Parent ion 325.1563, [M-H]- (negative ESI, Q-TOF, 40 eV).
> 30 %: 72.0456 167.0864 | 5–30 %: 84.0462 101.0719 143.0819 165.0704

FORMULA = C19H22N2O3
SMILES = CNC(=O)CCNC(=O)COC(c1ccccc1)c1ccccc1
